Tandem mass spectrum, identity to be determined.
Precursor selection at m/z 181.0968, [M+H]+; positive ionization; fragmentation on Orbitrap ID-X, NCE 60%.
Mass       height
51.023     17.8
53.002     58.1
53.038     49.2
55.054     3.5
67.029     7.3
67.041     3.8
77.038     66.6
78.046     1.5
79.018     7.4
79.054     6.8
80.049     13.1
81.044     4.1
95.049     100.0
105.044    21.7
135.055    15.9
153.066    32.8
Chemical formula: C9H12N2O2. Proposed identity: 3-cyclopropyl-1-ethyl-1H-pyrazole-5-carboxylic acid. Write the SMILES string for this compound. c1(C2CC2)cc(C(=O)O)n(CC)n1.
